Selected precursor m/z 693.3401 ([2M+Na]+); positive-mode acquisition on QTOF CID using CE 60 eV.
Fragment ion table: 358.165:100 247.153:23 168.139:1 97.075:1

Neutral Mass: 335.1758
Formula: C16H22FN5O2
Smiles: Cn1nc(CC2CCCCC2NC(=O)c2cc(F)c[nH]2)n(C)c1=O
